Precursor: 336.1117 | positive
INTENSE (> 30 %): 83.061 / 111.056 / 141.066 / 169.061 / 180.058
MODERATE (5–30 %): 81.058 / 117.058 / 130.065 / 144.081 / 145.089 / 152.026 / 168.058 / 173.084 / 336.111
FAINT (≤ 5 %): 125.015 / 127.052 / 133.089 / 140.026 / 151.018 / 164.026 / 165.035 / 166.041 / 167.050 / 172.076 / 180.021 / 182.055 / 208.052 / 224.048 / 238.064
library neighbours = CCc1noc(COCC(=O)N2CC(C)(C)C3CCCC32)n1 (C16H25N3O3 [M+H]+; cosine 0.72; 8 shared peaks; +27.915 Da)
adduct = [M+H]+
neutral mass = 335.1037
formula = C16H18ClN3O3
fragments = 180.058 C10H11ClN+, 169.061 C7H9N2O3+, 152.026 C8H7ClN+, 145.089 C10H11N+, 144.081 C10H10N+, 141.066 C6H9N2O2+, 111.056 C5H7N2O+, 83.061 C4H7N2+
smiles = CCc1noc(COCC(=O)N2CCCc3cccc(Cl)c32)n1
instrument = Bruker timsTOF Pro 2
collision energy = stepped 20/40/60 eV
ccs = 176.2
